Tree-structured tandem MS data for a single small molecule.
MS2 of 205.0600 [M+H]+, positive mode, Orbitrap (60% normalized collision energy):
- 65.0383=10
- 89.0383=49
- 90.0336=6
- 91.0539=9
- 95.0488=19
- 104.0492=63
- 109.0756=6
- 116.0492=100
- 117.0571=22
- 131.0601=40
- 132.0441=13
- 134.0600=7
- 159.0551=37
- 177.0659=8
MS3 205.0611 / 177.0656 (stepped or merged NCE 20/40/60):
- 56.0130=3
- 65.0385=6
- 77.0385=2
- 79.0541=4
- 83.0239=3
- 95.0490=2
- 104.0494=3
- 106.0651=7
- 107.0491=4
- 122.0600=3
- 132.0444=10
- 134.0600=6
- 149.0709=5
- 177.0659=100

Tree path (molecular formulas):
C10H9N2O3+, minus CO gives C9H9N2O2+
formula	C10H8N2O3
smiles	O=C(O)c1cccc(-n2cc[nH]c2=O)c1
